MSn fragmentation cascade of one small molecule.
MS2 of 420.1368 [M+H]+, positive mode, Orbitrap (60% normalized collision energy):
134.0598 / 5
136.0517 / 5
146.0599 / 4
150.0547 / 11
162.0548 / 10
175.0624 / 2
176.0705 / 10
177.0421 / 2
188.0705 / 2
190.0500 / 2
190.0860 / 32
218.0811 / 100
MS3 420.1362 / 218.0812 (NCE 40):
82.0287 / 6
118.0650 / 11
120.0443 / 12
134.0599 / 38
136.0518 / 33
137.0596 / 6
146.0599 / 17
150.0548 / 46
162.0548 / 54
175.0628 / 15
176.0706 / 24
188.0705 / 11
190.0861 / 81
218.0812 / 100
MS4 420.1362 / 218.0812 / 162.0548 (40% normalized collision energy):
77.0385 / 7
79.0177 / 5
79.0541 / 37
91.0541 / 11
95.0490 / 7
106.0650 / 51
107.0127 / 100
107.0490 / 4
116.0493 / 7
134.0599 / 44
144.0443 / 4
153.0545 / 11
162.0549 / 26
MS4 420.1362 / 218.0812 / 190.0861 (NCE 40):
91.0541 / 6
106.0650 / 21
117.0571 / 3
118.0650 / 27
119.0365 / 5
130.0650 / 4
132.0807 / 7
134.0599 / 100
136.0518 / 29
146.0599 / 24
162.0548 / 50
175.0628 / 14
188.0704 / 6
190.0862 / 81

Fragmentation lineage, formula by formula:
C20H20F2N3O5+, minus C8H8F2N2O2 gives C12H12NO3+, minus C3H4O gives C9H8NO2+
C20H20F2N3O5+, minus C8H8F2N2O2 gives C12H12NO3+, minus CO gives C11H12NO2+
Which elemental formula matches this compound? C20H19F2N3O5
In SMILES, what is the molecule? O=C(Nc1ccc(OC(F)F)cc1)NC1CC(=O)N(c2ccc3c(c2)OCCO3)C1
